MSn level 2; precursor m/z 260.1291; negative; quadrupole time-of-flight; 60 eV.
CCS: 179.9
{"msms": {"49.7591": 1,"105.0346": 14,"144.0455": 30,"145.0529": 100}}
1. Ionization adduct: [M-H]-
2. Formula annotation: C15H19NO3
3. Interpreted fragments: 145.0529 C9H7NO-; 144.0455 C9H6NO-; 105.0346 C7H5O-
4. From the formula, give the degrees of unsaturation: 7
5. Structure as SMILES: CC(C)N(C(=O)c1cccc(C(=O)O)c1)C1CCC1
